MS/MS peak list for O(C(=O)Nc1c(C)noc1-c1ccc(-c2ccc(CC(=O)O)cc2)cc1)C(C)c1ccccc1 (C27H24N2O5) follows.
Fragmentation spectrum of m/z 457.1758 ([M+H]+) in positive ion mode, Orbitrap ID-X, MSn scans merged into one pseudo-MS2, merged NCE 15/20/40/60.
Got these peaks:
-----
51.0230 / 254
77.0385 / 102 <C6H5+>
79.0542 / 188 <C6H7+>
95.0491 / 328
103.0542 / 127 <C8H7+>
105.0697 / 999 <C8H9+>
165.0700 / 88 <C13H9+>
218.0968 / 36 <C16H12N+>
219.1045 / 57 <C16H13N+>
239.0706 / 142
264.1022 / 89 <C17H14NO2+>
266.1056 / 38 <C16H14N2O2+>
281.1292 / 60 <C17H17N2O2+>
292.0976 / 35 <C18H14NO3+>
309.1240 / 131 <C18H17N2O3+>
353.1138 / 55 <C19H17N2O5+>
-----
